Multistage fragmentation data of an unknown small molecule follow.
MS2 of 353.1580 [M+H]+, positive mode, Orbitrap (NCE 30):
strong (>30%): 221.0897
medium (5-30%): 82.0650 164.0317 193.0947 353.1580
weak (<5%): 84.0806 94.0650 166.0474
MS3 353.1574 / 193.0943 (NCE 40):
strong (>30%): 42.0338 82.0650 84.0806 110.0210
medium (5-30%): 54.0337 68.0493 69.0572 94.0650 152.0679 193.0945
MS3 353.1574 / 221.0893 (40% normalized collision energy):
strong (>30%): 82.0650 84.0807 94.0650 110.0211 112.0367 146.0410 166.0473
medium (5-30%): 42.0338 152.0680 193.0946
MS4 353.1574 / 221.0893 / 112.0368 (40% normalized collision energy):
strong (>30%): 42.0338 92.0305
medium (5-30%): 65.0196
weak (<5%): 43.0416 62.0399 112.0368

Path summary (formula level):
C17H20F3N4O+, minus C9H8N2O gives C8H12F3N2+
C17H20F3N4O+, minus C8H8N2 gives C9H12F3N2O+, minus C6H7NO gives C3H5F3N+
Question: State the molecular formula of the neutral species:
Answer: C17H19F3N4O
Question: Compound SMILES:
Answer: Cc1nc2ccccc2n1C1CN(C2CCN(CC(F)(F)F)C2=O)C1
